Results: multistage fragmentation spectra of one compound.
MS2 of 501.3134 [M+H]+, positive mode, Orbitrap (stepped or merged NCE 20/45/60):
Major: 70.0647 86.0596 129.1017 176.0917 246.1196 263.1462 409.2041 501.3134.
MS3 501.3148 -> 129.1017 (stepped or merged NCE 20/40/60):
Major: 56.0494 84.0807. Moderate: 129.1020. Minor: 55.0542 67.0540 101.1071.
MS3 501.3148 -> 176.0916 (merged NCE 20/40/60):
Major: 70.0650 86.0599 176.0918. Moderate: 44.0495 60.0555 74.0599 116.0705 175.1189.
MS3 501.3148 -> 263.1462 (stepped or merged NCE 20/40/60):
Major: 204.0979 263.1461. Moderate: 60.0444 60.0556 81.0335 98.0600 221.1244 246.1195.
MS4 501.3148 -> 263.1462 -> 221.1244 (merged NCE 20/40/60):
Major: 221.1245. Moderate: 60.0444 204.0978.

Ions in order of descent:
C21H41N8O6+ -(C15H28N6O5)-> C6H13N2O+
Formula	C21H40N8O6
Class	Polypeptides
Smiles	CC(O)C(N)C(=O)NC(CCCCN)C(=O)N1CCCC1C(=O)NC(CCCN=C(N)N)C(=O)O
Name	Tuftsin
